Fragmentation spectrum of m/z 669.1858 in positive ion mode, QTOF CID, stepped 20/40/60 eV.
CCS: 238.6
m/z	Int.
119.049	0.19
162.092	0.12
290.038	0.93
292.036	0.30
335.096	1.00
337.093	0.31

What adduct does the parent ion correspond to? [2M+H]+. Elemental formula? C17H16ClFN2O2. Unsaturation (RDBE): 10. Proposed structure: CCNC(=O)c1cccc(CNC(=O)c2cc(Cl)ccc2F)c1. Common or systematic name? 5-chloro-N-{[3-(ethylcarbamoyl)phenyl]methyl}-2-fluorobenzamide.
